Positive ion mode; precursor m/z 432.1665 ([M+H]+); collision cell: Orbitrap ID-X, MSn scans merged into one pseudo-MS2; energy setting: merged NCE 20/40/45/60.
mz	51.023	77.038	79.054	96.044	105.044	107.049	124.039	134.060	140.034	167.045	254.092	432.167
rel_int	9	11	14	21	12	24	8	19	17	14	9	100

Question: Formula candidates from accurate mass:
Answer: C23H21N5O4 (-0.3 ppm), C13H25ClF3N9S (-0.5 ppm), C12H26FN7O7S (-1.4 ppm), C16H18F5N9 (-3.0 ppm), C14H29N3O10S (+4.3 ppm); 83 CHNOPSFCl formulas within 5 ppm
Question: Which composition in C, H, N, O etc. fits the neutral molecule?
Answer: C23H21N5O4
Question: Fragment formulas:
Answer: 134.060 C8H8NO+; 107.049 C7H7O+; 79.054 C6H7+
Question: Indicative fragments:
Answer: 77.038 = phenyl
Question: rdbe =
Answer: 16
Question: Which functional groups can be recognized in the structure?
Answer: amide, methoxy, benzene ring, pyridine
Question: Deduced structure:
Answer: c1ccc(C=NNC(=O)c2cccc(C(=O)NN=Cc3ccccc3OC)n2)c(OC)c1
